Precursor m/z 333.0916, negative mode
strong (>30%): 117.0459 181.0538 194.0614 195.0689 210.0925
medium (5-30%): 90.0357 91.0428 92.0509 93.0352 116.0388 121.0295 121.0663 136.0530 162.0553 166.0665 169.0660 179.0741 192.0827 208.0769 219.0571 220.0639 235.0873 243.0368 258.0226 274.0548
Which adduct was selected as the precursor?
[M-H]-
Anyone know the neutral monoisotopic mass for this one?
334.0987
Which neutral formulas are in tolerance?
C14H12F2N6O2 (-0.3 ppm), C16H18N2O4S (+0.4 ppm), C12H21ClF2O6 (-1.8 ppm), C12H14N8O2S (+8.5 ppm), C13H22N2O4S2 (-9.6 ppm); 85 CHNOPSFCl formulas within 10 ppm
Formula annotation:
C16H18N2O4S
Assigned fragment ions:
117.0459 C7H5N2-, 92.0509 C6H6N-, 91.0428 C6H5N-
Q: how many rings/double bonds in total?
9
Best-matching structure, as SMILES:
O=S(=O)(Nc1ccccc1C(N)=O)c1cc(CC)ccc1OC
Which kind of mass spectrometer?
Bruker timsTOF Pro 2
CE:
60 eV
CCS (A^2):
174.0
